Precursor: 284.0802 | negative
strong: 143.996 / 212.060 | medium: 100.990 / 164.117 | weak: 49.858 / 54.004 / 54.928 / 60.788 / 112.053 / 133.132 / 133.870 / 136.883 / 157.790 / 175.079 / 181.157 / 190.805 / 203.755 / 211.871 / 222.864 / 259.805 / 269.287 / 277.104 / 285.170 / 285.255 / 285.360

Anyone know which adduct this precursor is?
[M-H]-
Empirical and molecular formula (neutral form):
C12H16ClN3O3
Detected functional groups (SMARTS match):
carboxylic acid, piperidine, pyrimidine, aryl chloride
So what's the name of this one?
1-(5-chloro-4-ethoxypyrimidin-2-yl)piperidine-3-carboxylic acid
Proposed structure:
C1CCN(c2ncc(Cl)c(OCC)n2)CC1C(=O)O
MS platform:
Bruker timsTOF Pro 2
Which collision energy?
40 eV
Collision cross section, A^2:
178.3
